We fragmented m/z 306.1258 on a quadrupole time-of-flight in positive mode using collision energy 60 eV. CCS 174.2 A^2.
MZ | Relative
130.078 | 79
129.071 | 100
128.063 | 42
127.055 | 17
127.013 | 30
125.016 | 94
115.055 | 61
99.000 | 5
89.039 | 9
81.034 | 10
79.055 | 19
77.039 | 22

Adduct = [M+H]+
Neutral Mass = 305.1183
Formula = C17H20ClNO2
Diagnostic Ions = 125.016 = chlorobenzyl; 77.039 = phenyl
Smiles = O=C(NC(c1ccc(Cl)cc1)C1CC1)C1CC2CCC1O2
